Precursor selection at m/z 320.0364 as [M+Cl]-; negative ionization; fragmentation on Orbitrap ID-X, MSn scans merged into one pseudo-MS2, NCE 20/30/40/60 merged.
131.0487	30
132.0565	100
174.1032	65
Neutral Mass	285.0671
Formula	C12H15NO5S
Precursor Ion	C12H15ClNO5S-
